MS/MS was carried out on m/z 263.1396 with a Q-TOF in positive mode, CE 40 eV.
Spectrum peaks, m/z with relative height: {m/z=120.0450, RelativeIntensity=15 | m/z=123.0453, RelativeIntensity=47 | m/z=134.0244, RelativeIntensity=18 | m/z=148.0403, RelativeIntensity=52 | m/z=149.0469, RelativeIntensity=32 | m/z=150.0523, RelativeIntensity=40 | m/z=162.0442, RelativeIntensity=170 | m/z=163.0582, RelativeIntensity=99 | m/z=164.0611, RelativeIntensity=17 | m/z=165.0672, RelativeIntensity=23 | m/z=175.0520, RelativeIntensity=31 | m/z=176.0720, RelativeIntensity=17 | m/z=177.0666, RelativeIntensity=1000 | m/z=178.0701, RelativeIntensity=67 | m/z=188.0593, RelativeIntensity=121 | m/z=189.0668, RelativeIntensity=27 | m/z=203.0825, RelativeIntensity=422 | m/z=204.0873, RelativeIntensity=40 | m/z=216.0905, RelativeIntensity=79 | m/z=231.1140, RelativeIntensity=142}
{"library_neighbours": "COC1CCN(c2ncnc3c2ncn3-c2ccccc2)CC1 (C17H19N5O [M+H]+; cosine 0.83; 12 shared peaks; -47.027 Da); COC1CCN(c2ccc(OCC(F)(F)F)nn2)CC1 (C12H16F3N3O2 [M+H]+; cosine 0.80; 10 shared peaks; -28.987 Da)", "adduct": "[M+H]+", "formula": "C14H18N2O3", "neutral_losses": "CH4O (methanol) to 231.1140", "smiles": "COc1ccc2oc(N3CCC(OC)CC3)nc2c1"}
